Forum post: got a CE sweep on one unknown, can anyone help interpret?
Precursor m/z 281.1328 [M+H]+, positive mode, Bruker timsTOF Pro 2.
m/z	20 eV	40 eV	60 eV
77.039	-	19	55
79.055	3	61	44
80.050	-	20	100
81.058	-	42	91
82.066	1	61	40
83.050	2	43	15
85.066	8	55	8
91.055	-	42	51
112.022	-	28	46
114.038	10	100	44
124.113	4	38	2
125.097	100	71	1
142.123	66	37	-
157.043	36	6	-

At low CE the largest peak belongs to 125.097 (C8H13O+); by high CE, 80.050 (C5H6N+) is largest.
- What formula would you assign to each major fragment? 157.043 C6H9N2OS+, 142.123 C8H16NO+, 125.097 C8H13O+, 124.113 C8H14N+, 114.038 C5H8NS+, 112.022 C5H6NS+, 91.055 C7H7+, 85.066 C5H9O+
- What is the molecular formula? C14H20N2O2S
- Canonical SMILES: Cc1cscc1NC(=O)NC1(C2CCCCO2)CC1
